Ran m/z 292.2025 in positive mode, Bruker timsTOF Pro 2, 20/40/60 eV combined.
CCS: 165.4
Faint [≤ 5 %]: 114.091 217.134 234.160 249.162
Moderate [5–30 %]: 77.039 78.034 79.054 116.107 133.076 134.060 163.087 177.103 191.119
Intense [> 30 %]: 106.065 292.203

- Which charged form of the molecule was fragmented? [M+H]+
- Monoisotopic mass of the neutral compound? 291.1947
- Precursor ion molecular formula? C16H26N3O2+
- Write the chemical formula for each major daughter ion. 191.119 C11H15N2O+, 163.087 C9H11N2O+, 134.060 C8H8NO+, 133.076 C8H9N2+, 116.107 C6H14NO+, 106.065 C7H8N+, 78.034 C5H4N+, 77.039 C6H5+
- Formula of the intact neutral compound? C16H25N3O2
- rdbe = 6
- Identify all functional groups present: amide; alcohol; tertiary amine; pyridine
- In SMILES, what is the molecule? CCc1cccnc1C(=O)N1CCCN(C(C)CO)CC1
